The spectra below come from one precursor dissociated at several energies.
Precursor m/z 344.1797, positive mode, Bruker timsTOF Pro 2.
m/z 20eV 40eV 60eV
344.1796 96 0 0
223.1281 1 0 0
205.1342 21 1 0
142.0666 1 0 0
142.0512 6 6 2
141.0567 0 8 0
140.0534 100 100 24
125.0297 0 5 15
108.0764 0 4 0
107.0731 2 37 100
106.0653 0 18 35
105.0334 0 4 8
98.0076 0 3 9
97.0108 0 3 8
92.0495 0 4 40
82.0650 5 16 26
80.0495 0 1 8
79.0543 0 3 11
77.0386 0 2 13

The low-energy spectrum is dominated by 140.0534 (C7H10NS+), the high-energy spectrum by 107.0731 (C7H9N+).
ADDUCT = [M+H]+
FORMULA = C19H25N3OS
SMILES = c1(C(=O)NC2CCN(Cc3cnc(C(C)C)s3)CC2)ccccc1
NAME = N-(1-{[2-(propan-2-yl)-1,3-thiazol-5-yl]methyl}piperidin-4-yl)benzamide
